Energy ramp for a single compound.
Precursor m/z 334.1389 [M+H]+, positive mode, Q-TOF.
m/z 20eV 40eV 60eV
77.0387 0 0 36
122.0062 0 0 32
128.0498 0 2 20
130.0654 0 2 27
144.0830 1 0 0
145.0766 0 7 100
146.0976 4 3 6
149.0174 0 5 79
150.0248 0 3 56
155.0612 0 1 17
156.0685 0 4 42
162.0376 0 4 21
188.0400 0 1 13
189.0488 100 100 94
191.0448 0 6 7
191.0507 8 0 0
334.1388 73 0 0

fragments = 188.0400 C10H8N2S+, 122.0062 C6H4NS+, 77.0387 C6H5+
formula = C17H20FN3OS
smiles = c1ccc(Nc2nc(CN3CC4(F)CC(CO)(C3)C4)cs2)cc1
name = (5-fluoro-3-{[2-(phenylamino)-1,3-thiazol-4-yl]methyl}-3-azabicyclo[3.1.1]heptan-1-yl)methanol
